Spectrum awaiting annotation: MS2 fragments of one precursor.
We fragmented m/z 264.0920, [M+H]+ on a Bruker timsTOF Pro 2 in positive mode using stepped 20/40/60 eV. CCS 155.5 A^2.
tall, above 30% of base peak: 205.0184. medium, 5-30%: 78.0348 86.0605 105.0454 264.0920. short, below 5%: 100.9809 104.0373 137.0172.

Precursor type [M+H]+; M(neutral) = 264.0920 - 1.0073 = 263.0847 Da.
The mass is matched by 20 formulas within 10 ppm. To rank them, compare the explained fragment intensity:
C6H16F2N3O4P +0.3 ppm, 100%
C11H13N5OS +2.4 ppm, 100%
C9H18N3O2PS -3.8 ppm, 100%
C9H15FN3O3P +4.6 ppm, 100%
C13H14ClN3O +8.3 ppm, 100%
Tie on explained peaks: C11H13N5OS vs C13H14ClN3O. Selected C11H13N5OS at +2.4 ppm, RDBE 8.
Annotated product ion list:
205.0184 C8H5N4OS+, loss of C3H9N
86.0605 C4H8NO+, loss of C7H6N4S
78.0348 C5H4N+, loss of C6H10N4OS
Likely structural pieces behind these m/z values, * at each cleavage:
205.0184 *C(=O)Nc1nnc(-c2ccccn2)s1
86.0605 *C(=O)N(C)CC
78.0348 *c1ccccn1
Compound: CCN(C)C(=O)Nc1nnc(-c2ccccn2)s1; Formula: C11H13N5OS
